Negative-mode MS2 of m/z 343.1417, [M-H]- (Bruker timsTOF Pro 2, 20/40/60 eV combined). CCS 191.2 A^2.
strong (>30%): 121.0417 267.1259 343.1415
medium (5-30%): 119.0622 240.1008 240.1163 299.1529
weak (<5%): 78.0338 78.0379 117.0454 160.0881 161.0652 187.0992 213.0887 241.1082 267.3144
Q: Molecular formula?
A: C17H20N4O4
Q: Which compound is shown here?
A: 5-{[2-(2-methoxyethyl)-4,5,6,7-tetrahydro-2H-indazol-7-yl]carbamoyl}pyridine-3-carboxylic acid
Q: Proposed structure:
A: N(C(=O)c1cncc(C(=O)O)c1)C1CCCc2cn(CCOC)nc21
